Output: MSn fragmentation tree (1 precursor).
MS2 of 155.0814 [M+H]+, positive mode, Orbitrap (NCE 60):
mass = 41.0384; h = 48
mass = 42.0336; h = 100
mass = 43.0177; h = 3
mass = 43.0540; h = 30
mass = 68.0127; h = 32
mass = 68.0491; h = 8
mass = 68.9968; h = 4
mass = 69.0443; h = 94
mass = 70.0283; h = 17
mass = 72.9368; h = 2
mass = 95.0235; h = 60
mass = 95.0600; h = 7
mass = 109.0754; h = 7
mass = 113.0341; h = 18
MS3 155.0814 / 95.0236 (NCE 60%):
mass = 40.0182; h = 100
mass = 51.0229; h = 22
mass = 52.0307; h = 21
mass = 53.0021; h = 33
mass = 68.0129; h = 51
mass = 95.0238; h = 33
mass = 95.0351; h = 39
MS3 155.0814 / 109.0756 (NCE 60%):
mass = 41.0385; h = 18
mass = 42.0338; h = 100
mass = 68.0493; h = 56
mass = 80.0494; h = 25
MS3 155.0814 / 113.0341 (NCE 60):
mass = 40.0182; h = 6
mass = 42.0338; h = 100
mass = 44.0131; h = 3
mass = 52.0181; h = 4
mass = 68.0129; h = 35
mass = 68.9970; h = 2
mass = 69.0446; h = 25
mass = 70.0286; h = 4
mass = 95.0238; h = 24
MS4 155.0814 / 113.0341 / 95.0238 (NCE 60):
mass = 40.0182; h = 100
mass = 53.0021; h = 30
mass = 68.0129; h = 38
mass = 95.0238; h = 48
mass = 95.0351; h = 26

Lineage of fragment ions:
C7H11N2O2+, minus C3H8O gives C4H3N2O+
C7H11N2O2+, minus CH2O2 gives C6H9N2+
C7H11N2O2+, minus C3H6 gives C4H5N2O2+, minus H2O gives C4H3N2O+
Q: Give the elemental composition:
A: C7H10N2O2
Q: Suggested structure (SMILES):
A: CC(C)n1cc(C(=O)O)cn1
